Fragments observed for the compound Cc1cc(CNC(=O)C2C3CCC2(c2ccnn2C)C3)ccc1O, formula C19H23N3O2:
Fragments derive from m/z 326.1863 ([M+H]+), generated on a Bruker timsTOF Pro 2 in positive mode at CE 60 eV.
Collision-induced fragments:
tall (above 30% of base peak):
121.0656 [C8H9O+]
medium (5-30%):
77.0392 [C6H5+] 91.0549 [C7H7+] 103.0548 [C8H7+]
short (below 5%):
145.0768 [C9H9N2+] 95.0609 [C5H7N2+] 159.0920 [C10H11N2+] 146.0840 [C9H10N2+]
